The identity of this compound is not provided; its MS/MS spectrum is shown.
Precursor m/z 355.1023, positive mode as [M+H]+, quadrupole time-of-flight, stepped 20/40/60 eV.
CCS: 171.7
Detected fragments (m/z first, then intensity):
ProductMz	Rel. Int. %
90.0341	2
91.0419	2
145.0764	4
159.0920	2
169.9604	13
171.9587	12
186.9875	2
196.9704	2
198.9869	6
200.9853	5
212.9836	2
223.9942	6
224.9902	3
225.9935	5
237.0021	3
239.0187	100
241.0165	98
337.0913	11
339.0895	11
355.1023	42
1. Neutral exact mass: 354.0943
2. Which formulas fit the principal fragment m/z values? 337.0913 C16H22BrN2O+; 239.0187 C10H12BrN2+; 223.9942 C9H9BrN2+; 198.9869 C7H8BrN2+; 169.9604 C6H5BrN+
3. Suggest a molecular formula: C16H23BrN2O2
4. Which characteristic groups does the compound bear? alcohol, aniline nitrogen, pyridine, pyrrolidine, aryl bromide
5. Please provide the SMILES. Cc1cc(N2CCCC2C2COCCC2(C)O)ncc1Br
